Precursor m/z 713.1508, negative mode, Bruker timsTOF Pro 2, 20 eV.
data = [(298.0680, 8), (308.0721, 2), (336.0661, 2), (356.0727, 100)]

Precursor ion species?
[2M-H]-
Top-ranked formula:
C14H16FN3O5S
Exam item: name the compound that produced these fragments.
2-{4-[ethyl(1-methyl-1H-pyrazol-4-yl)sulfamoyl]-2-fluorophenoxy}acetic acid
Q: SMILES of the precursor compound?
n1(C)cc(N(CC)S(=O)(=O)c2ccc(OCC(=O)O)c(F)c2)cn1
